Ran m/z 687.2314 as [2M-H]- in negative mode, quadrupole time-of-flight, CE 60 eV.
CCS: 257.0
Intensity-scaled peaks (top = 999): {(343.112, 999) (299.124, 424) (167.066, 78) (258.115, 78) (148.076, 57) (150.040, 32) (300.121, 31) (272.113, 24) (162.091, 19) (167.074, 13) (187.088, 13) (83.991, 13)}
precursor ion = C36H39N4O6S2-
fragments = 343.112 C18H19N2O3S-, 258.115 C15H16NO3-, 167.066 C8H11N2S-, 148.076 C9H10NO-
formula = C18H20N2O3S
rdbe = 10
smiles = n1ccsc1C1(NC(=O)CCc2ccc(C(=O)O)cc2)CCCC1
